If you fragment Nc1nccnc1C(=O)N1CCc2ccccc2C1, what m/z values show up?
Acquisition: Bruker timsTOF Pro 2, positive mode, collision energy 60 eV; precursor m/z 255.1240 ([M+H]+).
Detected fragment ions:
strong (>30%): 67.0294 91.0546 [C7H7+] 94.0405 [C4H4N3+] 96.0562 [C4H6N3+] 105.0707 [C8H9+] 115.0550 [C9H7+]
medium (5-30%): 117.0577 [C8H7N+] 132.0817 [C9H10N+]
Collision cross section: 163.2
